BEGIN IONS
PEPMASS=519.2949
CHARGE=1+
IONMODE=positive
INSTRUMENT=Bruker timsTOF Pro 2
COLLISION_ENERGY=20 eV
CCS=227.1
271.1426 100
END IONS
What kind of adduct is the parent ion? [2M+Na]+. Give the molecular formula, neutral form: C14H20N2O2. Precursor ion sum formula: C28H40N4NaO4+. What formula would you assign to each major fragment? 271.1426 C14H20N2NaO2+.
